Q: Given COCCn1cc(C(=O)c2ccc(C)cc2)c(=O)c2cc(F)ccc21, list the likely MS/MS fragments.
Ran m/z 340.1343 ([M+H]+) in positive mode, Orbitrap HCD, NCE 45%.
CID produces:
59.049 63
190.030 4
208.041 7
248.072 29
266.083 100
